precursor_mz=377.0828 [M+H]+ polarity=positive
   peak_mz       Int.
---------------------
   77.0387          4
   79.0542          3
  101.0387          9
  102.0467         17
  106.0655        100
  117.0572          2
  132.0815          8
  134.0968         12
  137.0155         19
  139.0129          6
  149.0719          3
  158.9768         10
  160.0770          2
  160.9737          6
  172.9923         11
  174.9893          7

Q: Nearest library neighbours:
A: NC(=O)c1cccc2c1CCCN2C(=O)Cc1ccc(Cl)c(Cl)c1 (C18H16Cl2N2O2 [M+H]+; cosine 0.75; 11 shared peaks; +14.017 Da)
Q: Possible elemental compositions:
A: C9H21ClN6O4S2 (+0.3 ppm), C17H17ClN4O2S (-1.5 ppm), C12H17ClF4N4OS (+2.0 ppm), C19H18Cl2N2O2 (+2.6 ppm), C13H21N4O3PS2 (-10.0 ppm); 174 CHNOPSFCl formulas within 10 ppm
Q: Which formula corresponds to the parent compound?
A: C19H18Cl2N2O2
Q: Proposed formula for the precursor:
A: C19H19Cl2N2O2+
Q: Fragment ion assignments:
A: 172.9923 C8H7Cl2+, 158.9768 C7H5Cl2+, 137.0155 C8H6Cl+, 134.0968 C9H12N+, 132.0815 C9H10N+, 106.0655 C7H8N+, 102.0467 C8H6+, 101.0387 C8H5+
Q: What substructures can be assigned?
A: amide; benzene ring; aryl chloride
Q: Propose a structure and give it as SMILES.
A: NC(=O)c1cccc2c1CCCN2C(=O)CCc1cccc(Cl)c1Cl
Q: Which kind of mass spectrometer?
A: Bruker timsTOF Pro 2
Q: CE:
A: 60 eV
Q: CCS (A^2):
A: 181.5
